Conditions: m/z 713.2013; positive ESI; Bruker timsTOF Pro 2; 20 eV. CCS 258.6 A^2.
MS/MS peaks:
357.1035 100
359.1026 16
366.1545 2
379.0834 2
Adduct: [2M+H]+
Neutral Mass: 356.0961
Formula: C16H21ClN2O3S
Fragments: 357.1035 C16H22ClN2O3S+
